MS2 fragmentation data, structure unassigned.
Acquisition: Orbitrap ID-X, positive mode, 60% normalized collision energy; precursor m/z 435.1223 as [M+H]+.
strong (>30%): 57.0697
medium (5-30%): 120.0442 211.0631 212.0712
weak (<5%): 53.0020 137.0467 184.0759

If [M+H]+ is correct, the neutral compound is 435.1223 - 1.0073 = 434.1150 Da.
Elemental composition C20H22N2O7S (+0.6 ppm, RDBE 11), picked from 134 formulas within 5 ppm.
Annotated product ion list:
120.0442 C7H6NO+, loss of C13H17NO6S
57.0697 C4H9+, loss of C16H14N2O7S; butyl cation
These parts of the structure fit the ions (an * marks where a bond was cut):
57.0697 *C(C)(C)C
Everything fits Sivelestat, C20H22N2O7S, SMILES c1ccc(NS(=O)(=O)c2ccc(OC(=O)C(C)(C)C)cc2)c(C(=O)NCC(=O)O)c1.
Isomers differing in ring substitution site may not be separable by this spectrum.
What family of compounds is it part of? Benzene and substituted derivatives / Benzoic acids and derivatives
